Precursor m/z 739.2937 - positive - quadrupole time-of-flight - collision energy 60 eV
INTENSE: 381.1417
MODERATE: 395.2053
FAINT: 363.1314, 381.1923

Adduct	[2M+Na]+
Neutral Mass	358.1529
Formula	C19H22N2O5
Fragments	381.1417 C19H22N2NaO5+
